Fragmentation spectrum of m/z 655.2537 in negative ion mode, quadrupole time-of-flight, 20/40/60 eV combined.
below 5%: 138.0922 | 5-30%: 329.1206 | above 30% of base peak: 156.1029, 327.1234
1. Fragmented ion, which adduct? [2M-H]-
2. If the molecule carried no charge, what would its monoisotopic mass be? 328.1302
3. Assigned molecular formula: C14H21ClN4O3
4. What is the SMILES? Cn1cc(Cl)c(CNC(=O)N2CCCCC2CCC(=O)O)n1
5. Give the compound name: 3-(1-{[(4-chloro-1-methyl-1H-pyrazol-3-yl)methyl]carbamoyl}piperidin-2-yl)propanoic acid
